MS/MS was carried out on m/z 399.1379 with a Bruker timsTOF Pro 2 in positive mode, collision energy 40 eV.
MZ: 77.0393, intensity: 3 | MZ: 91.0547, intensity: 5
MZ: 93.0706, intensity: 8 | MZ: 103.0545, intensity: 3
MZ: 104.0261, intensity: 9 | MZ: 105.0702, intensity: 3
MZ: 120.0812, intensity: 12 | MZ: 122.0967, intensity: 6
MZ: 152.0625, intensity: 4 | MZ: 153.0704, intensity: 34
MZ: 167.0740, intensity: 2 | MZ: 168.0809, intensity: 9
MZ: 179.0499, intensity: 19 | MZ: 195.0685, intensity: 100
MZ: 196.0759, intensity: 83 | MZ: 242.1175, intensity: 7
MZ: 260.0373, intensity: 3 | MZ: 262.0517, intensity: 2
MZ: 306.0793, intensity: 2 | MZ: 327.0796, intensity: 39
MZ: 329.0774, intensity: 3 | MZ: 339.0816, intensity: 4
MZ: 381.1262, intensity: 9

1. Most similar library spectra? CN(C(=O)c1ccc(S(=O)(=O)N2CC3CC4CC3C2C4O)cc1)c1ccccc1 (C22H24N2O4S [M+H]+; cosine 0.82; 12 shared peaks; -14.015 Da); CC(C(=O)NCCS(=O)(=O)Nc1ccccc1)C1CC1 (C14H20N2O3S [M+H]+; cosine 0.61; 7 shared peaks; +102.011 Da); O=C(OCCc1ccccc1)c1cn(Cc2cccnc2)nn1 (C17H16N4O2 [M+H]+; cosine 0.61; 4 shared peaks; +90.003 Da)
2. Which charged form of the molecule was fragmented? [M+H]+
3. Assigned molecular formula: C21H22N2O4S
4. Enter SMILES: O=C(Nc1ccccc1)c1ccc(S(=O)(=O)N2CC3CC4CC3C2C4O)cc1
